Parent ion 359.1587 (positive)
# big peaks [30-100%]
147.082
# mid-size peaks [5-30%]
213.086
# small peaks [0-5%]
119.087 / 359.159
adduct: [M+H]+
neutral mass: 358.1504
candidate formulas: C18H25F2O3P (+1.4 ppm), C13H27ClN2O7 (+2.1 ppm), C17H21F3N2O3 (+2.8 ppm), C22H24ClFO (+4.1 ppm); 73 CHNOPSFCl formulas within 10 ppm
formula: C17H21F3N2O3
fragments: 213.086 C7H12F3N2O2+
smiles: Cc1cccc2c1OCCC2NC(=O)N1CCOC(C(F)(F)F)C1C
name: 3-methyl-N-[(4R)-8-methyl-3,4-dihydro-2H-1-benzopyran-4-yl]-2-(trifluoromethyl)morpholine-4-carboxamide
instrument: Bruker timsTOF Pro 2
collision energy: 20 eV
ccs: 180.4
